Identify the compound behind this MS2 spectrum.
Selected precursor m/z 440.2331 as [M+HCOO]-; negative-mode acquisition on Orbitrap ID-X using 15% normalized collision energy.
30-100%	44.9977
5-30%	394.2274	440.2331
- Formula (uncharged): C19H33N5O2S
- Which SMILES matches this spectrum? CC(C)(C)c1nnc(CNC(=O)NCC2(N3CCOCC3)CCCCC2)s1
